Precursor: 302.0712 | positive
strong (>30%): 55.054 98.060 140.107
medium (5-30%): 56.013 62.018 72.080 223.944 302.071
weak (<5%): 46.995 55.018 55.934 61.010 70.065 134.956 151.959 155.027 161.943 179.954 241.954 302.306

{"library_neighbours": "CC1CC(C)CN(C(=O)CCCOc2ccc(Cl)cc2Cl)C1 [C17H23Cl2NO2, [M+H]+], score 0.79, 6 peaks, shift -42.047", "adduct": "[M+H]+", "formula": "C14H17Cl2NO2", "fragments": "140.107 C8H14NO+; 98.060 C5H8NO+; 55.054 C4H7+", "smiles": "O=C(CCCOc1ccc(Cl)cc1Cl)N1CCCC1", "instrument": "Orbitrap ID-X, MSn scans merged into one pseudo-MS2", "collision_energy": "stepped or merged NCE 20/30/40/60"}
